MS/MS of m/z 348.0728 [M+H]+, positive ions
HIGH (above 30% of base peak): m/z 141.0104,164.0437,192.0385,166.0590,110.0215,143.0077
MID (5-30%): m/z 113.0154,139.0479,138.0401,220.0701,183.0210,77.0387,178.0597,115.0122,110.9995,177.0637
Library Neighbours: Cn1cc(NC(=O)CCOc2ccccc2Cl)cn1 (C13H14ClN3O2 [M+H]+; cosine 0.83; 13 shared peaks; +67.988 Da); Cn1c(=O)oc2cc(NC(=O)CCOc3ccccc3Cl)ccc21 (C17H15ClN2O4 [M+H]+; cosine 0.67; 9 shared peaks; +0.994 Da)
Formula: C14H13ClF3N3O2
Fragments: 183.0210 C9H8ClO2+; 178.0597 C6H7F3N3+; 166.0590 C5H7F3N3+; 164.0437 C5H5F3N3+; 141.0104 C7H6ClO+; 113.0154 C6H6Cl+; 110.9995 C6H4Cl+; 77.0387 C6H5+
Diagnostic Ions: 77.0387 = phenyl
Rdbe: 8
Smiles: O=C(CCOc1ccccc1Cl)Nc1cnn(CC(F)(F)F)c1
Name: 3-(2-chlorophenoxy)-N-[1-(2,2,2-trifluoroethyl)-1H-pyrazol-4-yl]propanamide
Instrument: Bruker timsTOF Pro 2
Collision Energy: 40 eV
Ccs: 175.7
